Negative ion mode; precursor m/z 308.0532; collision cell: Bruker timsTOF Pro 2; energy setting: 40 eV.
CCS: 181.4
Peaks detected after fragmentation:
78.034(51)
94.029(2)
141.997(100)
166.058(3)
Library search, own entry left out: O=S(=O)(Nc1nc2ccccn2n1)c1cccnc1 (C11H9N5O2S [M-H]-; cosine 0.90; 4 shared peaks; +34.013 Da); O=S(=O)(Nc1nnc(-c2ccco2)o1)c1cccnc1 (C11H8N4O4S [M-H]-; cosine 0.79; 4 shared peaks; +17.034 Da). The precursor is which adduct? [M-H]-. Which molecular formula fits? C13H15N3O2S2. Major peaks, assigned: 141.997 C5H4NO2S-; 78.034 C5H4N-. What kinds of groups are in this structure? sulfonamide, pyridine, thiazole. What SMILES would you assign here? O=S(=O)(Nc1nc2c(s1)CCCCC2)c1cccnc1.
